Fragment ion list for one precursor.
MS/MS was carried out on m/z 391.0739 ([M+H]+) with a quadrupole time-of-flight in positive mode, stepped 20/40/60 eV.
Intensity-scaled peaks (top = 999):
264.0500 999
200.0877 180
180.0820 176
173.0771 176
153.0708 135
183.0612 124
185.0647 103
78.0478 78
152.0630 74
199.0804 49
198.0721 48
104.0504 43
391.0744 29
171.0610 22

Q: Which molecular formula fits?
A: C16H14F4N2O3S
Q: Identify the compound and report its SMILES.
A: CN(Cc1cccc(NS(=O)(=O)c2ccccc2F)c1)C(=O)C(F)(F)F
